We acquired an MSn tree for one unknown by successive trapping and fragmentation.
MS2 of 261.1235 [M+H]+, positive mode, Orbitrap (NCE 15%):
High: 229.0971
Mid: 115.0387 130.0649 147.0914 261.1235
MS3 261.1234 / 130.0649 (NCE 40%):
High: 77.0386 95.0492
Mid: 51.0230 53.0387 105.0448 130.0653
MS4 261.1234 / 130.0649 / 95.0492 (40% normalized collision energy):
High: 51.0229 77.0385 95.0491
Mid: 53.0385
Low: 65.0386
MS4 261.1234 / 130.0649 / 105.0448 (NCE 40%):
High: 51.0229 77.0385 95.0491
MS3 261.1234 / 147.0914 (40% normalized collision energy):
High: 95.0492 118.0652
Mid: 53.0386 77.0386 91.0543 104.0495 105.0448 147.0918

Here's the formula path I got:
C14H17N2O3+, minus C5H9NO3 gives C9H8N+
C14H17N2O3+, minus C5H6O3 gives C9H11N2+
Question: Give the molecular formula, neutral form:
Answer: C14H16N2O3
Question: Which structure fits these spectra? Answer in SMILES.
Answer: COC(=O)CCC(=O)N1CCC(c2ccccc2)=N1
